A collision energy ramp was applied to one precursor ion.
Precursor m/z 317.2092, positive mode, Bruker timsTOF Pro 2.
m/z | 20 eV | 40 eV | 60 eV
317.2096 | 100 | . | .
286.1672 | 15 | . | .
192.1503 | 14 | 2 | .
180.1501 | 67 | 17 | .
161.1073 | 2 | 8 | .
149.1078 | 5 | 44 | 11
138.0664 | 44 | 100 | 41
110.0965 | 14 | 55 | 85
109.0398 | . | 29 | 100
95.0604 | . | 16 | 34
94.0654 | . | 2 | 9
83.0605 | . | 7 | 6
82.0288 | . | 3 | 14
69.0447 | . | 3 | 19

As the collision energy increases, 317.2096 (C16H25N6O+) gives way to 109.0398 (C5H5N2O+) as the dominant ion.
ADDUCT	[M+H]+
FRAGMENTS	286.1672 C15H20N5O+, 192.1503 C11H18N3+, 180.1501 C10H18N3+, 149.1078 C9H13N2+, 138.0664 C6H8N3O+, 110.0965 C7H12N+, 109.0398 C5H5N2O+, 95.0604 C5H7N2+
FORMULA	C16H24N6O
SMILES	COc1ccnc(NCC2CCCN(C)C2c2ccnn2C)n1
